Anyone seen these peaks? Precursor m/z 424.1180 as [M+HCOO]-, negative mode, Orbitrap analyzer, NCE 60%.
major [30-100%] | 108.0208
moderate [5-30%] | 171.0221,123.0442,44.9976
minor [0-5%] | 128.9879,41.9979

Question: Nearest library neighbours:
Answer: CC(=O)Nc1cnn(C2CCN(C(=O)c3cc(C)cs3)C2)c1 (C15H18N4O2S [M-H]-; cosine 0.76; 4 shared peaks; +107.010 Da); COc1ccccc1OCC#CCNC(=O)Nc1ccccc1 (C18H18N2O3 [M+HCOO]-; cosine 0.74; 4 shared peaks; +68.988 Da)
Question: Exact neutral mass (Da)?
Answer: 379.1202
Question: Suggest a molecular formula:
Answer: C17H21N3O5S
Question: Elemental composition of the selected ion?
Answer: C18H22N3O7S-
Question: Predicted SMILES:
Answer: c1cccc(OC)c1OCCNS(=O)(=O)c1cc2n(c1)CCCNC2=O
